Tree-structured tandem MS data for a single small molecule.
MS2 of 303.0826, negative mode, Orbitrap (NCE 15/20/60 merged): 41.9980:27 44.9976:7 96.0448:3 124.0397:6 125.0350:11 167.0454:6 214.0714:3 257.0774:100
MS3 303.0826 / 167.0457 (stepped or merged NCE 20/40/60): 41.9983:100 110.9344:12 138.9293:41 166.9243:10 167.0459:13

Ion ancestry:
C11H15N2O8-, minus C4H8O5 gives C7H7N2O3-
adduct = [M+HCOO]-
formula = C10H14N2O6
class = Nucleosides, nucleotides, and analogues > Pyrimidine nucleosides
np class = Carbohydrates / Nucleosides
smiles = C1(O)C(CO)OC(n2cc(C)c(=O)[nH]c2=O)C1O
name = 5-Methyluridine
reported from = Ctenodiscus crispatus
